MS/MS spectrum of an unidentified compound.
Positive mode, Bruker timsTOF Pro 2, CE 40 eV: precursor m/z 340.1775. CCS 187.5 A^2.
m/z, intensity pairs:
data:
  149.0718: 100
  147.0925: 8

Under [M+H]+, neutral M equals 340.1775 - 1.0073 = 339.1702 Da.
Mass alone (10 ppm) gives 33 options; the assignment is C18H21N5O2, error +2.1 ppm, RDBE 11.
Breaking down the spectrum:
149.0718 C8H9N2O+, loss of C10H13N3O
147.0925 C9H11N2+, loss of C9H11N3O2
Candidate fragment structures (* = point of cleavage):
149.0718 *C(=O)c1cnn2c1CCCC2
Confirmed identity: N-[2-oxo-1-(pyridin-3-yl)piperidin-3-yl]-4H,5H,6H,7H-pyrazolo[1,5-a]pyridine-3-carboxamide, C18H21N5O2, O=C(NC1CCCN(c2cccnc2)C1=O)c1cnn2c1CCCC2
